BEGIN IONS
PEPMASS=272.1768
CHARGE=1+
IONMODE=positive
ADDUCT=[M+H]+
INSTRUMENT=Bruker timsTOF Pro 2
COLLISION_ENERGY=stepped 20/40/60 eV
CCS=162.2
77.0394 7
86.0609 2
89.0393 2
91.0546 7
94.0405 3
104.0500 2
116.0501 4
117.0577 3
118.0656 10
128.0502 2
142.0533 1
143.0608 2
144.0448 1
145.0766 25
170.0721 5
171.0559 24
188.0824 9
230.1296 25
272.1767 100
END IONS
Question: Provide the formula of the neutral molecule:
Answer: C16H21N3O
Question: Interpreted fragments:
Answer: 230.1296 C13H16N3O+, 171.0559 C10H7N2O+, 145.0766 C9H9N2+
Question: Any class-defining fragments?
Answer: 77.0394 = phenyl
Question: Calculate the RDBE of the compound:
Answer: 8
Question: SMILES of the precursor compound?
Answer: c1cccc(-n2nccc2C(=O)N(C(C)C)C(C)C)c1
Question: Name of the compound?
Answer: 1-phenyl-N,N-bis(propan-2-yl)-1H-pyrazole-5-carboxamide
